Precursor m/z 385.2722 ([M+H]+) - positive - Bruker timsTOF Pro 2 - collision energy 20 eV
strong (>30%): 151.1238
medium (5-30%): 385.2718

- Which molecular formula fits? C21H32N6O
- Report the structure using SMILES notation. C1CCN(Cc2c(CC)nn(C)c2CC)CC1n1ncc(N2CCC2)cc1=O
